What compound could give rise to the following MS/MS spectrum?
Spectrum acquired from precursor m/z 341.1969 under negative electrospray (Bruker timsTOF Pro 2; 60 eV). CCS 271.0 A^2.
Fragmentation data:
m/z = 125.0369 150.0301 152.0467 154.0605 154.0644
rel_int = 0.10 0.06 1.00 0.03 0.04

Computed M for [M-H]-: 341.1969 + 1.0073 = 342.2042
With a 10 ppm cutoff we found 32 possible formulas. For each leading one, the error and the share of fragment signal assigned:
C19H26N4O2 -4.1 ppm, 100%
C11H28ClFN8O -4.9 ppm, 97%
C16H27FN4O3 -7.4 ppm, 97%
C14H26N6O4 +7.7 ppm, 97%
Coverage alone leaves C19H26N4O2 and C14H26N6O4 tied. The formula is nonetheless C19H26N4O2 (-4.1 ppm, RDBE 9).
Breaking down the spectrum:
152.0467 C6H6N3O2-, loss of C13H19N
150.0301 C6H4N3O2-, loss of C13H21N
125.0369 C5H5N2O2-, loss of C14H20N2
Parts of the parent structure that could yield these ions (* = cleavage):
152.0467 *N(C)c1cc(=O)n(C)c(=O)[nH]1
125.0369 *c1cc(=O)n(C)c(=O)[nH]1
Solution: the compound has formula C19H26N4O2 and SMILES CN(CC1CCCCN1Cc1ccccc1)c1cc(=O)n(C)c(=O)[nH]1.
Record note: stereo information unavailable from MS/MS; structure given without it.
